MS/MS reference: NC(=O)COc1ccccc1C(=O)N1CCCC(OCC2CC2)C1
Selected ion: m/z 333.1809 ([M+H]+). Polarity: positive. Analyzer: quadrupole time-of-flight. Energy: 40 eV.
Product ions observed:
121.0289 100
150.0555 11
84.0810 7
102.0916 5
178.0509 4
114.0920 4
Ion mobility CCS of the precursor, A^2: 177.6
